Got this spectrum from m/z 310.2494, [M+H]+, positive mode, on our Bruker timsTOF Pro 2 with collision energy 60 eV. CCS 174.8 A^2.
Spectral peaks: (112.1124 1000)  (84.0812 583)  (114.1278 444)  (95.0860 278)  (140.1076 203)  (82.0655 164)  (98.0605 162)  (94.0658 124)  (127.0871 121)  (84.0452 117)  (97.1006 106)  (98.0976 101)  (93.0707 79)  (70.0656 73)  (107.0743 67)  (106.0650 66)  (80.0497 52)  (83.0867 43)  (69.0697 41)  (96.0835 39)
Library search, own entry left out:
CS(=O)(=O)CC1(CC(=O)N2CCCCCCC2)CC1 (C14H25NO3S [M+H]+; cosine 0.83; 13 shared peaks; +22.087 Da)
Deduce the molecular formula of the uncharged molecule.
C17H31N3O2
Connectivity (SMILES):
CC(C)C(=O)N1CCC(NC(=O)N2CCCCCCC2)CC1
What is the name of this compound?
N-[1-(2-methylpropanoyl)piperidin-4-yl]azocane-1-carboxamide
